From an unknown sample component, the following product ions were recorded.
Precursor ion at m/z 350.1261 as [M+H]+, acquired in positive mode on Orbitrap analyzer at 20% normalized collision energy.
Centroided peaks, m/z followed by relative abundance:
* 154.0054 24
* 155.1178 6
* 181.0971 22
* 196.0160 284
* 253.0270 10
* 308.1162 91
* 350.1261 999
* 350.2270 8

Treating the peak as [M+H]+ leaves a neutral of 350.1261 - 1.0073 = 349.1188 Da.
Accurate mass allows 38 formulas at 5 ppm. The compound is C17H20ClN3O3 (-1.4 ppm, 9 rings plus double bonds).
Which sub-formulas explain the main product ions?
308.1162 C15H19ClN3O2+, loss of ketene (C2H2O)
196.0160 C9H7ClNO2+, loss of C8H14N2O
Fragment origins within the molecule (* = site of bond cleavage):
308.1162 *Nc1ccc(C(=O)N2CCC3(CC2)CNC(=O)C3)cc1Cl
196.0160 *C(=O)c1ccc(NC(C)=O)c(Cl)c1
Spectrum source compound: CC(=O)Nc1ccc(C(=O)N2CCC3(CC2)CNC(=O)C3)cc1Cl, C17H20ClN3O3.
